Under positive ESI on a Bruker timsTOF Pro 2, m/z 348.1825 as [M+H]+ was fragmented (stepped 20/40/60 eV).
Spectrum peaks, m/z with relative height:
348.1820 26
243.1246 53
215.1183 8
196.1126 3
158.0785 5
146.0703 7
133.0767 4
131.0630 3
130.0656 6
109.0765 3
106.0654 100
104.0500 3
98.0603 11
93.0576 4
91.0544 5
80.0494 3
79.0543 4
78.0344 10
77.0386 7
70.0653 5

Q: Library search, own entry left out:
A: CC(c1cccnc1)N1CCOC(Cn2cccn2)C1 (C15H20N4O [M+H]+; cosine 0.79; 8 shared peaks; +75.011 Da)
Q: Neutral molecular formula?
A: C20H21N5O
Q: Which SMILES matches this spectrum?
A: CC(c1cccnc1)N(C(=O)Cn1cc(-c2ccccc2)nn1)C1CC1
Q: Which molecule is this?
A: N-cyclopropyl-2-(4-phenyl-1H-1,2,3-triazol-1-yl)-N-[1-(pyridin-3-yl)ethyl]acetamide
